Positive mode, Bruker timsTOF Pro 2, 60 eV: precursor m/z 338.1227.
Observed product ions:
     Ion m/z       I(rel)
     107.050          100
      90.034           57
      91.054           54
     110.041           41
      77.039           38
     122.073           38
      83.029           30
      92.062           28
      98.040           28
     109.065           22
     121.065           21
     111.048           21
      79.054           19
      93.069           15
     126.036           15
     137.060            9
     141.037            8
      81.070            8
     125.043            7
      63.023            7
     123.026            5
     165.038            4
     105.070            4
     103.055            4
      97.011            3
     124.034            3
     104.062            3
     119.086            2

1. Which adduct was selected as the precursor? [M+H]+
2. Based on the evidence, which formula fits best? C17H20FNO3S
3. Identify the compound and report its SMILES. CCCOc1cc(C)c(C)cc1S(=O)(=O)Nc1ccccc1F
